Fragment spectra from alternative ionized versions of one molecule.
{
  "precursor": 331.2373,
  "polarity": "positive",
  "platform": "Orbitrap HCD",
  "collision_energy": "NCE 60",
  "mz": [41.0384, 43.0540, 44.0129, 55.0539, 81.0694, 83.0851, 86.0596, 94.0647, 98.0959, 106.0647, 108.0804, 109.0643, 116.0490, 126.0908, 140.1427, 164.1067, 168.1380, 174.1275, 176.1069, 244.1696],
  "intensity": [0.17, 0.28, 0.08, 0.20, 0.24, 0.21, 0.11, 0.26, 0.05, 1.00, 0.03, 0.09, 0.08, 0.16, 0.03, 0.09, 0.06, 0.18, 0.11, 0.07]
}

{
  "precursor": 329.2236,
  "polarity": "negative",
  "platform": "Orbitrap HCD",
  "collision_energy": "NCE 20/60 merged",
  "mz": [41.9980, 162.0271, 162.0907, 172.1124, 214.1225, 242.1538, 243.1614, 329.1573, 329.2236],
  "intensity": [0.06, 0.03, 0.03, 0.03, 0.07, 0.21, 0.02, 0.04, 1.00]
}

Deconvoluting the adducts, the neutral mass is 330.2300 from 331.2373 as [M+H]+; 330.2309 from 329.2236 as [M-H]-.
{"formula": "C20H30N2O2", "fragments": "from the [M-H]- precursor, 242.1538 C16H20NO-, 214.1225 C14H16NO-, 172.1124 C12H14N-, 41.9980 CNO-", "smiles": "C1CCCC(C(=O)NC(C)C)(c2ccc(NC(=O)C(C)C)cc2)C1"}
